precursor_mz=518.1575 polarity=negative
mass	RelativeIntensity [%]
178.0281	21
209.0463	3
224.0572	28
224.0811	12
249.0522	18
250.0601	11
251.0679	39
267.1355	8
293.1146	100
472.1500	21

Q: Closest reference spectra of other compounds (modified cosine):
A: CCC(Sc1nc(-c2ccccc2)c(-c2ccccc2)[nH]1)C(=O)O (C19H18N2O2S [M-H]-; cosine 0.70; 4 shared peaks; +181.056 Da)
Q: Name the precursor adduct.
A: [M+HCOO]-
Q: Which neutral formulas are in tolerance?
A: C22H19F4N7O (+1.2 ppm), C20H24FN9S2 (+2.7 ppm), C21H29FNO8P (-4.6 ppm), C22H29ClFNO7 (-5.0 ppm); 144 CHNOPSFCl formulas within 5 ppm
Q: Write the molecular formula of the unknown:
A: C22H19F4N7O
Q: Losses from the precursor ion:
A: CH2O2 (formic acid from the adduct) to 472.1500
Q: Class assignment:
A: Pyrazoles
Q: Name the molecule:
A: AD80
Q: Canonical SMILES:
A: CC(C)n1nc(-c2ccc(NC(=O)Nc3cc(C(F)(F)F)ccc3F)cc2)c2c(N)ncnc21
Q: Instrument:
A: Orbitrap ID-X, MSn scans merged into one pseudo-MS2
Q: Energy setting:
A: merged NCE 15/20/40/60
